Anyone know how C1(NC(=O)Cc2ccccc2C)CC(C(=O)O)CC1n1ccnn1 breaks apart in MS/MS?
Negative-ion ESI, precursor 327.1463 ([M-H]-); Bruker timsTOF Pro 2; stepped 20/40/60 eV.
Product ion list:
M/Z;Int.;annotation
327.146;100;C17H19N4O3-
195.088;83;C8H11N4O2-
68.025;7;C2H2N3-
258.113;6;C15H16NO3-
126.056;5;C6H8NO2-
167.082;5;
123.093;4;
131.050;2;C9H7O-
Ion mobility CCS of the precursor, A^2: 175.2
